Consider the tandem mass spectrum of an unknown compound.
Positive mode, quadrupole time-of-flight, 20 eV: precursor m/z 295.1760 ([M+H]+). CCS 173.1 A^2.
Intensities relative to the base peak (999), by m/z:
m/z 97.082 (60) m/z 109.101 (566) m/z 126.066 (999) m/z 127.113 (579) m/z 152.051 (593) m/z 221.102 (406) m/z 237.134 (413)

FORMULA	C14H22N4O3
GROUPS	methoxy; urea; pyrimidine
SMILES	COc1cncnc1NC(=O)NC1CC(C)(C)OC1(C)C
